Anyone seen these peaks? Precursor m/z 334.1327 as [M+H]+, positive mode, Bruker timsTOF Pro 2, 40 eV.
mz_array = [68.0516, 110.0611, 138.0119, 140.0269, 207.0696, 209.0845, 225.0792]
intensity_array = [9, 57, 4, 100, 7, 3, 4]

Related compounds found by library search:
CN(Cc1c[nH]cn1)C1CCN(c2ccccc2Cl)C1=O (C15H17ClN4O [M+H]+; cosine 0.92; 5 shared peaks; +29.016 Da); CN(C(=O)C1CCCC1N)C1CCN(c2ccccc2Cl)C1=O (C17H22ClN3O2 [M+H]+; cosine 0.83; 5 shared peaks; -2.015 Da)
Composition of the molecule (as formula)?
C17H20ClN3O2
Sum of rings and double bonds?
9
Output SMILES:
Cc1noc(C)c1CN(C)C1CCN(c2ccccc2Cl)C1=O
